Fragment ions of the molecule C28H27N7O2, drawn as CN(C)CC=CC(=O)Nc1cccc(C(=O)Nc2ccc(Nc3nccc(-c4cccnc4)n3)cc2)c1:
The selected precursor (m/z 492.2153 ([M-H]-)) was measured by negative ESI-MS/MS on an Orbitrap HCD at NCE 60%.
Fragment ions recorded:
30-100%: m/z 288.0881 [C16H10N5O-]
5-30%: m/z 381.1448 261.1021 [C17H13N2O-]
